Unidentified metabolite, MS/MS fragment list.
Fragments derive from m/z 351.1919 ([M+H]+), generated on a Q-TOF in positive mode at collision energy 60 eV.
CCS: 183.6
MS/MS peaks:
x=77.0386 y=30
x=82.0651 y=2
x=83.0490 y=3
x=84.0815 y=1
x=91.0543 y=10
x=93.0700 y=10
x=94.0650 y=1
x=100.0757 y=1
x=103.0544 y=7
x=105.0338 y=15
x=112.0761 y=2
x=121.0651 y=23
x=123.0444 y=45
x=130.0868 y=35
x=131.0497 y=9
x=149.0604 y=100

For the [M+H]+ case the neutral comes to 351.1919 - 1.0073 = 350.1846 Da.
10 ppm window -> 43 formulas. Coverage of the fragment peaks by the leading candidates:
C18H26N2O5 +1.3 ppm, 100%
C16H23FN6O2 -5.8 ppm, 100%
C17H27N4O2P -7.3 ppm, 100%
C14H22N8O3 +9.0 ppm, 100%
Peak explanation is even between C18H26N2O5 and C14H22N8O3. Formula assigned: C18H26N2O5 (+1.3 ppm, RDBE 7).
Main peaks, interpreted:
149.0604 C9H9O2+, loss of C9H18N2O3
131.0497 C9H7O+, loss of C9H20N2O4
130.0868 C6H12NO2+, loss of C12H15NO3
123.0444 C7H7O2+, loss of C11H20N2O3
121.0651 C8H9O+, loss of C10H18N2O4
105.0338 C7H5O+, loss of C11H22N2O4
93.0700 C7H9+, loss of C11H18N2O5
91.0543 C7H7+, loss of C11H20N2O5; benzyl/tropylium
77.0386 C6H5+, loss of C12H22N2O5; phenyl
Formula C18H26N2O5 - structure CCN(Cc1ccc2c(c1)OCCO2)C(=O)CN1CC(O)CC1CO.
